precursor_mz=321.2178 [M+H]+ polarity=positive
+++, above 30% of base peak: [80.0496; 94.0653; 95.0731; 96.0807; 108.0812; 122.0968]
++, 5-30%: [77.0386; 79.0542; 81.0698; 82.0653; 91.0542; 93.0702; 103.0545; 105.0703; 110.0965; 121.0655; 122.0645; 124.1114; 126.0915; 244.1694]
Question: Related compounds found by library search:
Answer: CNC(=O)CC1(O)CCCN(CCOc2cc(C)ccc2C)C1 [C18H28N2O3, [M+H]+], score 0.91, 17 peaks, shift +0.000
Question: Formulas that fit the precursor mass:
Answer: C18H28N2O3 (+1.7 ppm), C18H28F4 (-6.8 ppm), C18H31ClF2 (+7.1 ppm), C15H32N2O3S (-8.9 ppm); 15 CHNOPSFCl formulas within 10 ppm
Question: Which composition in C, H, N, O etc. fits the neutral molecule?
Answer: C18H28N2O3
Question: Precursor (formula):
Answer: C18H29N2O3+
Question: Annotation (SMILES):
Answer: CCc1cccc(OCCN2CCCC(O)(CC(=O)NC)C2)c1
Question: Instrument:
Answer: Bruker timsTOF Pro 2
Question: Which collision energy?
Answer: 60 eV
Question: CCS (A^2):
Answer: 180.9
